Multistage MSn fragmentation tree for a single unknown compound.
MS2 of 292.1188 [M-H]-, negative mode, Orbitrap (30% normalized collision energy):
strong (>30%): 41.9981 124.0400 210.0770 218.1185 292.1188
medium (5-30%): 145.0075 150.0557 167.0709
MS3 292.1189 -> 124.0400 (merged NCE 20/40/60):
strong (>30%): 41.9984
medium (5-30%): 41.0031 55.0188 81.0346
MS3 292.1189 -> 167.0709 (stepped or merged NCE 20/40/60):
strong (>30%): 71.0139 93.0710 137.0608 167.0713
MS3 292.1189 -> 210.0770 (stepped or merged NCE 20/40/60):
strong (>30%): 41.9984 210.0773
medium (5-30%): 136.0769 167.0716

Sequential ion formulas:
C15H18NO5- -(C9H12O3)-> C6H6NO2-
C15H18NO5- -(C6H7NO2)-> C9H11O3-
C15H18NO5- -(C5H6O)-> C10H12NO4-
1. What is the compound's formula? C15H19NO5
2. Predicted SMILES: Cc1coc(C(=O)NC2CCOC3(C2)CC(C(=O)O)C3)c1
